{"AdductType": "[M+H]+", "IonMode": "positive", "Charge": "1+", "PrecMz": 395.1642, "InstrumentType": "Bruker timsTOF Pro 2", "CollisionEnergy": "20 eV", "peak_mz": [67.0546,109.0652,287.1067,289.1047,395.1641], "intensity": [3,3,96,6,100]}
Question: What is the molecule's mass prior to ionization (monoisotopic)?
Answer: 394.1562
Question: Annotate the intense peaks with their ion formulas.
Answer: 287.1067 C12H19N2O4S+; 109.0652 C7H9O+
Question: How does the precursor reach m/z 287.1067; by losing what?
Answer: C7H8O
Question: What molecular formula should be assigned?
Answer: C19H26N2O5S
Question: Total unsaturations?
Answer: 8
Question: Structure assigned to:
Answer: 2-(cyclopent-2-en-1-yl)-1-[4-(2,5-dimethoxybenzenesulfonyl)piperazin-1-yl]ethan-1-one
Question: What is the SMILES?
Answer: COc1ccc(OC)c(S(=O)(=O)N2CCN(C(=O)CC3C=CCC3)CC2)c1
